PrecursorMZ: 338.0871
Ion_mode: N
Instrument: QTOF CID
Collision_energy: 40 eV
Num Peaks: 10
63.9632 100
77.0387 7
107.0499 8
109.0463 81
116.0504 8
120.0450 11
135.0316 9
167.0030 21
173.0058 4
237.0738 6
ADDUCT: [M-H]-
NEUTRAL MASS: 339.0941
PRECURSOR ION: C16H17FNO4S-
FORMULA: C16H18FNO4S
RDBE: 8
SMILES: COc1ccc(OC)c(CNS(=O)(=O)Cc2ccccc2F)c1
